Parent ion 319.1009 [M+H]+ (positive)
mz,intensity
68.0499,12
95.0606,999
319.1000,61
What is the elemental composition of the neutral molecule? C15H12F2N4O2. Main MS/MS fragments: 95.0606 C5H7N2+. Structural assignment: O=C(OCCc1cn[nH]c1)c1c[nH]nc1-c1c(F)cccc1F. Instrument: Bruker timsTOF Pro 2. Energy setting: 20 eV. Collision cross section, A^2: 167.7.
